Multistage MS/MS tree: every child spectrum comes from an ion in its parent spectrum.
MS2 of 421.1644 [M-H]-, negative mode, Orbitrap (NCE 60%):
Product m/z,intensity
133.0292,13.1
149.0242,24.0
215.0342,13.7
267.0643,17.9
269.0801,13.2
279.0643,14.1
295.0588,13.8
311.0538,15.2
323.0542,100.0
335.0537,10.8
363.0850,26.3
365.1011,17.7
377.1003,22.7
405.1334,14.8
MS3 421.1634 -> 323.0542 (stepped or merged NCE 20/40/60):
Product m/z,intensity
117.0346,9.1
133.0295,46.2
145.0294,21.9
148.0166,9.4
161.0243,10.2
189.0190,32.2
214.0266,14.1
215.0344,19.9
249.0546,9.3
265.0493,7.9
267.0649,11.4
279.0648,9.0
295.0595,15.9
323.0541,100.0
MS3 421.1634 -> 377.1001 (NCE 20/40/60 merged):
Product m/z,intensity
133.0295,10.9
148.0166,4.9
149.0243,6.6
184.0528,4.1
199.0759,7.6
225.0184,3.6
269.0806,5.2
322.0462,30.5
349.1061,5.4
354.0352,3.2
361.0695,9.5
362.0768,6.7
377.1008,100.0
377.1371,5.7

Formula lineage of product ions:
C25H25O6- -(C3H8)-> C22H17O6-
FORMULA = C25H26O6
CLASS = Isoflavonoids / Isoflavans
SMILES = c1cc(O)c(O)cc1-c1coc2c(CC=C(C)C)c(O)c(CC=C(C)C)c(O)c2c1=O
NAME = 6,8-Diprenylorobol
